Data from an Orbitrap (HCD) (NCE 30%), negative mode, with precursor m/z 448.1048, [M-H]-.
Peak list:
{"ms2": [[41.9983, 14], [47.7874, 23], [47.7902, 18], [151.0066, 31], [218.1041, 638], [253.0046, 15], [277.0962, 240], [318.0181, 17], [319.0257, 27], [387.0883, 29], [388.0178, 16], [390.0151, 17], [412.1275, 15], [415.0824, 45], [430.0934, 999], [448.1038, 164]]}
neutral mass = 449.1134
formula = C19H21Cl2N7O2
rdbe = 12
groups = amide; aniline nitrogen; benzene ring; pyrazole; pyrimidine; aryl chloride
smiles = O=C(CCCCCn1cc(Nc2ncc(Cl)c(Nc3ccc(Cl)cc3)n2)cn1)NO
name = JAK/HDAC-IN-1
